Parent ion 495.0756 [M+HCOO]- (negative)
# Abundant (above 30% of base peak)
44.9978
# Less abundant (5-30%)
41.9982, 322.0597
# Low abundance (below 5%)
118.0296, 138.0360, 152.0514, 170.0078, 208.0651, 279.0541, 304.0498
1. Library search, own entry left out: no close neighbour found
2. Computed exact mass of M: 450.0774
3. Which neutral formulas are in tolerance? C20H14F4N4O2S (+0.1 ppm), C13H23FN2O10S2 (-0.9 ppm), C15H17F6N2O5P (-1.2 ppm), C20H12ClFN8O2 (+4.0 ppm); 188 CHNOPSFCl formulas within 5 ppm
4. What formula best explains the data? C20H14F4N4O2S
5. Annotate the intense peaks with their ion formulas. 138.0360 C7H5FNO-, 41.9982 CNO-
6. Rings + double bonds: 14
7. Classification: Azolidines / Imidazolidines
8. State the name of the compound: N-desmethyl enzalutamide
9. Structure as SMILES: CC1(C)C(=O)N(c2ccc(C#N)c(C(F)(F)F)c2)C(=S)N1c1ccc(C(N)=O)c(F)c1
10. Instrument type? Orbitrap ID-X
11. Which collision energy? 60% (normalized)
